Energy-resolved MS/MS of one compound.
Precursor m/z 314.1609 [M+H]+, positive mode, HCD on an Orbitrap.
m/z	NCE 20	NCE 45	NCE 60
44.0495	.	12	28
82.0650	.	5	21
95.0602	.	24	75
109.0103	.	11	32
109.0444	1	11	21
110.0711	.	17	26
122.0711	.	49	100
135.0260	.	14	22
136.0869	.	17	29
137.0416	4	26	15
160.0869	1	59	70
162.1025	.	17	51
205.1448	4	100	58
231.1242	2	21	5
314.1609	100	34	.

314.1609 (C16H20N5O2+) rules the low-energy spectrum, and 122.0711 (C6H8N3+) rules the high-energy one.
Q: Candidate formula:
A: C16H19N5O2
Q: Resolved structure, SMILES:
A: Cc1ccc(N2CC3CN(C(=O)c4cc(C)on4)CC3C2)nn1
